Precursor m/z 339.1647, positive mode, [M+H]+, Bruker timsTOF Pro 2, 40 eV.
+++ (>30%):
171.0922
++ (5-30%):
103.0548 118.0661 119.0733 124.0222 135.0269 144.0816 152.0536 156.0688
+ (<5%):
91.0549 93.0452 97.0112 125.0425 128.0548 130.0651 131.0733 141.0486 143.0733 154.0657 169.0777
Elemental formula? C19H22N4S. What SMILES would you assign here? CC(NCc1cnc(C2CCC2)s1)c1ccccc1-n1cccn1.
